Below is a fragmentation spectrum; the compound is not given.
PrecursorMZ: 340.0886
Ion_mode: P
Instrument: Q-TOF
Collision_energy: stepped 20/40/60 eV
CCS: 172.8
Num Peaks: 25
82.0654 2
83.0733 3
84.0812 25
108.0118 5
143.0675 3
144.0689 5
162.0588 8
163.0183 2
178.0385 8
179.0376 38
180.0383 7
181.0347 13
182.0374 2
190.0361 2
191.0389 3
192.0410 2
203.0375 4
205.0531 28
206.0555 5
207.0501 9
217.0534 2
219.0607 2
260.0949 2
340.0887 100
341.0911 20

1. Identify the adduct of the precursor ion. [M+H]+
2. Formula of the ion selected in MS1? C15H19ClN3O2S+
3. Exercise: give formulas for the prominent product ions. 205.0531 C11H10ClN2+; 179.0376 C9H8ClN2+; 162.0588 C6H12NO2S+; 144.0689 C9H8N2+; 84.0812 C5H10N+
4. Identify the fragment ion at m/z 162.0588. C6H12NO2S+
5. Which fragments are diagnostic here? 84.0812 = tetrahydropyridinium (piperidine type)
6. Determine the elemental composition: C15H18ClN3O2S
7. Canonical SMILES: CS(=O)(=O)N1CCC(Nc2ccnc3ccc(Cl)cc23)CC1
